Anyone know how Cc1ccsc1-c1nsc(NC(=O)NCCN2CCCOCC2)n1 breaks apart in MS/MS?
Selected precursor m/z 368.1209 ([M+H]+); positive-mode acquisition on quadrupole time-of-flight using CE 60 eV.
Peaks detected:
143.0823 (100), 127.0871 (62), 171.1139 (31), 99.0558 (28), 113.0715 (24), 124.0223 (22), 128.1077 (21), 100.0760 (11), 123.0140 (11), 155.9940 (9), 122.0064 (7), 86.0966 (6)
CCS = 187.2
